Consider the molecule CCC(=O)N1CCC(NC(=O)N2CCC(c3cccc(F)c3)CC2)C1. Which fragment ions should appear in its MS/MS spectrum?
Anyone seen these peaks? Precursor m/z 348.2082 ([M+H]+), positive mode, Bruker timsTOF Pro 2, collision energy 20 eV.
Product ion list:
peak_mz,Abund,ion
113.071,5,C5H9N2O+
163.092,4,C11H12F+
169.098,34,C8H13N2O2+
180.119,27,C11H15FN+
206.098,31,C12H13FNO+
292.182,8,C16H23FN3O+
348.209,100,C19H27FN3O2+
CCS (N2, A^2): 189.3
